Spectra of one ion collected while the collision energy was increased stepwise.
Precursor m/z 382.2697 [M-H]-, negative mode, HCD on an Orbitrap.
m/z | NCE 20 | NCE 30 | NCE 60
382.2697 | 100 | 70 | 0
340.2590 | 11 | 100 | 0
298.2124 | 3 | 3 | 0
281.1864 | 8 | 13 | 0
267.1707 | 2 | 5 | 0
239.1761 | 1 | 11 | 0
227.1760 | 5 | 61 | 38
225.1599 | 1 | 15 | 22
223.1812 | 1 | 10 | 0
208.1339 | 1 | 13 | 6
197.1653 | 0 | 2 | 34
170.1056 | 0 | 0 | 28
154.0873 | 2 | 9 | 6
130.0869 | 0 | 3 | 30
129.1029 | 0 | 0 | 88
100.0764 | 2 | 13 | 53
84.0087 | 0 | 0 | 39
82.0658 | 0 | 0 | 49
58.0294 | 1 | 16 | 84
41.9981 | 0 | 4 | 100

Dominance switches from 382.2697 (C20H36N3O4-) to 41.9981 (CNO-) across the collision energy range.
What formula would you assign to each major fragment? 340.2590 C18H34N3O3-; 281.1864 C15H25N2O3-; 239.1761 C13H23N2O2-; 227.1760 C12H23N2O2-; 225.1599 C12H21N2O2-; 223.1812 C13H23N2O-; 208.1339 C12H18NO2-; 197.1653 C11H21N2O-. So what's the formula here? C20H37N3O4. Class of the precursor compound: Carboxylic acids and derivatives / Amino acids, peptides, and analogues. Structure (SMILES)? CCCCC(C=O)NC(=O)C(CC(C)C)NC(=O)C(CC(C)C)NC(C)=O. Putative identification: Calpain inhibitor I.
